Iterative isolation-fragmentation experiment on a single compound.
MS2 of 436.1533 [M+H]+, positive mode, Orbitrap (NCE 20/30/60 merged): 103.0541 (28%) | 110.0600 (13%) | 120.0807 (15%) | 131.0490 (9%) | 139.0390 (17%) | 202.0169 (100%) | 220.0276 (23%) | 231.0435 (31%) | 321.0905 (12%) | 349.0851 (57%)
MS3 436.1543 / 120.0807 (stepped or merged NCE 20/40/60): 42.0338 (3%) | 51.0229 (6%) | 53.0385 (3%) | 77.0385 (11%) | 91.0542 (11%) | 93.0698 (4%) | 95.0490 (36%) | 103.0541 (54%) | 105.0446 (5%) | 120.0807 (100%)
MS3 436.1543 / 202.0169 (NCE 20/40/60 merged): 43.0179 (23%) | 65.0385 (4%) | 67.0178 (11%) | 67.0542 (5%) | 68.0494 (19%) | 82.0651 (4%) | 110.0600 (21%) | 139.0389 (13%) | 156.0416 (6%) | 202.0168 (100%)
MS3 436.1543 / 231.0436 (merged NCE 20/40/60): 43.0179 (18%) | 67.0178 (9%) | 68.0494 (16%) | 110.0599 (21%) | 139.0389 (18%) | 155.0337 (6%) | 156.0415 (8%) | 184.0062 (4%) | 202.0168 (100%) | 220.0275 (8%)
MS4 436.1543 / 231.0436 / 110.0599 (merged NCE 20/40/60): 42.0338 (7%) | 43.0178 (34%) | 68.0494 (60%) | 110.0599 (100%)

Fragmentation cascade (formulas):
C20H26N3O6S+, minus C12H16N2O6S gives C8H10N+
C20H26N3O6S+, minus C13H18N2O2 gives C7H8NO4S+
C20H26N3O6S+, minus C12H15NO2 gives C8H11N2O4S+, minus C2H3NO3S gives C6H8NO+
Question: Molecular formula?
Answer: C20H25N3O6S
Question: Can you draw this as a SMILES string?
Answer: Cc1oc(C)c(S(N)(=O)=O)c1C(=O)NCC(C(=O)N1CCOCC1)c1ccccc1
